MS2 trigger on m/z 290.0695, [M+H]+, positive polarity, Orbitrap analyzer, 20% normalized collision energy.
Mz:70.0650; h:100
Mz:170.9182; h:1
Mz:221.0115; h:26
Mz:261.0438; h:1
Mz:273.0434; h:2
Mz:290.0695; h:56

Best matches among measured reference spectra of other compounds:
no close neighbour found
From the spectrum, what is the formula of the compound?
C14H12ClN3O2
Structure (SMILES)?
O=c1nc(C2CCCN2)[nH]c2c1oc1ccc(Cl)cc12
What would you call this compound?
8-chloro-2-[(2S)-pyrrolidin-2-yl]-[1]benzofuro[3,2-d]pyrimidin-4-ol
